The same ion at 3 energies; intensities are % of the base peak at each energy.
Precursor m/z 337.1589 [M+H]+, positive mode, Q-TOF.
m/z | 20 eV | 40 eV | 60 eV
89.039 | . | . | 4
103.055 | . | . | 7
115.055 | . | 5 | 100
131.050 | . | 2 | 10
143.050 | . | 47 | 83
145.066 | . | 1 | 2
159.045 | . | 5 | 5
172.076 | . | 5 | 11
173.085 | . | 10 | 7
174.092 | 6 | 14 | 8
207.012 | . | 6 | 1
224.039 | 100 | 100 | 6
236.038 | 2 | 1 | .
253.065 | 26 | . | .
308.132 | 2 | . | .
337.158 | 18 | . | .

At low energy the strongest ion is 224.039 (C10H10NO3S+), but at high energy 115.055 (C9H7+) outgrows it.
Question: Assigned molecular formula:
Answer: C17H24N2O3S
Question: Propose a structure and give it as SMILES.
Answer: CC1(C)CN(C(=O)c2cc3c(c(S(N)(=O)=O)c2)CCC3)C1(C)C
